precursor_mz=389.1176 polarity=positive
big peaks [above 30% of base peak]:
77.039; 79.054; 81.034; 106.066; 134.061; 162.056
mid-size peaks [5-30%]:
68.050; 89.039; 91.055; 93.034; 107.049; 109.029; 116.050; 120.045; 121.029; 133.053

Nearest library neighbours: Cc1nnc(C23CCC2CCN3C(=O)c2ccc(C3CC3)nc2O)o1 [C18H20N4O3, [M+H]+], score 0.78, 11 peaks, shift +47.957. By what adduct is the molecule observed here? [M+H]+. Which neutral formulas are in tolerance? C19H20N2O5S (+2.7 ppm), C19H21ClN4OS (-5.5 ppm), C20H21FN2OS2 (+6.2 ppm), C16H16N6O6 (-7.2 ppm), C15H21F5N2S2 (+9.5 ppm); 159 CHNOPSFCl formulas within 10 ppm. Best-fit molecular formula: C19H20N2O5S. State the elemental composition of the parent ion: C19H21N2O5S+. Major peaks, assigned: 162.056 C9H8NO2+, 134.061 C8H8NO+, 120.045 C7H6NO+, 116.050 C8H6N+, 107.049 C7H7O+, 106.066 C7H8N+, 79.054 C6H7+, 77.039 C6H5+. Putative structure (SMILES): O=C1NCCOc2ccc(S(=O)(=O)N3CCC(Oc4ccccc4)C3)cc21. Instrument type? Bruker timsTOF Pro 2. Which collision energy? 60 eV. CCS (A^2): 185.4.
